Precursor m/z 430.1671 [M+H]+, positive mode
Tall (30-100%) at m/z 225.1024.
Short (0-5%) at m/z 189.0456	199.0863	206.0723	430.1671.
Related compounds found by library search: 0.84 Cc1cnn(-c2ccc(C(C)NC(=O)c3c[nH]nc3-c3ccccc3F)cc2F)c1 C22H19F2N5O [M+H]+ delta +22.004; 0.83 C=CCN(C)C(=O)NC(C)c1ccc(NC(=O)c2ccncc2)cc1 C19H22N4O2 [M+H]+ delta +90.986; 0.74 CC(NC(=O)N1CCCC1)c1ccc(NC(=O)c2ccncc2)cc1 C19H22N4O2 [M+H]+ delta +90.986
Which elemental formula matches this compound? C24H20FN5O2
Annotate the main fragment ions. 225.1024 C14H13N2O+, 206.0723 C10H9FN3O+
Canonical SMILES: CC(NC(=O)c1cn[nH]c1-c1ccccc1F)c1ccc(NC(=O)c2ccncc2)cc1
MS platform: Orbitrap ID-X
CE: NCE 15%
